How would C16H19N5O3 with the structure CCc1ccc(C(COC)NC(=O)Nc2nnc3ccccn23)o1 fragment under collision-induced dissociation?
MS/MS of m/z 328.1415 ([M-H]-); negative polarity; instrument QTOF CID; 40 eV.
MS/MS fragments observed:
159.031 [532];
136.077 [145];
133.052 [999];
95.050 [51]
CCS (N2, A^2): 186.9
